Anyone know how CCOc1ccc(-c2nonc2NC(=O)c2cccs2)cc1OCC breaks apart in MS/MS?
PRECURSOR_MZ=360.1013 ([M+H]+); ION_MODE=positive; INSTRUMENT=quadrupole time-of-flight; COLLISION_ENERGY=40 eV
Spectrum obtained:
above 30% of base peak | 110.991 [C5H3OS+]; 135.032; 273.034
5-30% | 109.029; 110.007 [C5H4NS+]; 137.024; 137.061 [C8H9O2+]; 147.032; 163.064; 165.055; 191.095; 192.103; 193.087; 245.039; 257.039; 258.047; 259.054; 301.065
below 5% | 175.064; 273.070
